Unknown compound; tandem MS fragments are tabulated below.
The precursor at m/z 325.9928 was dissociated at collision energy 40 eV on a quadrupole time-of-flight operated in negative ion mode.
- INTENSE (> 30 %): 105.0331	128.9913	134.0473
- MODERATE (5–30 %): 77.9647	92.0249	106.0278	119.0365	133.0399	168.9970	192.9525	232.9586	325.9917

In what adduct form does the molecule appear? [M-H]-. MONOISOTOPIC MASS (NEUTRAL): 326.9993. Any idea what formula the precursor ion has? C11H6ClFN5O2S-. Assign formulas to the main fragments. 134.0473 C5H4N5-, 128.9913 C6H3ClF-, 119.0365 C5H3N4-. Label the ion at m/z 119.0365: C5H3N4-. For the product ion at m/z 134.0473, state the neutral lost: C6H2ClFO2S. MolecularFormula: C11H7ClFN5O2S. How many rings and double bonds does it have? 10. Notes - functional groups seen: sulfonamide; benzene ring; pyrimidine; aryl fluoride; aryl chloride. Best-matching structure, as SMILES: O=S(=O)(Nc1nc2ncccn2n1)c1cc(F)ccc1Cl.
